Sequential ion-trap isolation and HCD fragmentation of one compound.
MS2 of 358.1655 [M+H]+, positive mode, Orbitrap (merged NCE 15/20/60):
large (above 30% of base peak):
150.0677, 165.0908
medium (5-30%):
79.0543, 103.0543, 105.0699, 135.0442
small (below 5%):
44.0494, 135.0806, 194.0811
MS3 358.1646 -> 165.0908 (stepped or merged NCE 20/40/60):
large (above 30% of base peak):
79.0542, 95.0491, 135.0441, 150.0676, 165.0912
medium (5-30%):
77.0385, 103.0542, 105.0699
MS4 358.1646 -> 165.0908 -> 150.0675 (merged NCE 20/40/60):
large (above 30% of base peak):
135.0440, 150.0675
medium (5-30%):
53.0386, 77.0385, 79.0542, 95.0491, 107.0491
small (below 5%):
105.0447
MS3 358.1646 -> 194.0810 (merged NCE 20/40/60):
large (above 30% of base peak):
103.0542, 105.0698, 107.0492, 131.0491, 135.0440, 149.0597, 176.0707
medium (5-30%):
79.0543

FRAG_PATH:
C20H24NO5+ -(C10H11NO3)-> C10H13O2+ -(CH3)-> C9H10O2+
C20H24NO5+ -(C10H12O2)-> C10H12NO3+
1. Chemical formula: C20H23NO5
2. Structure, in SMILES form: COc1ccc(OC)c(C(C)NC(=O)CCc2ccc(C(=O)O)cc2)c1
3. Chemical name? 4-(2-{[1-(2,5-dimethoxyphenyl)ethyl]carbamoyl}ethyl)benzoic acid
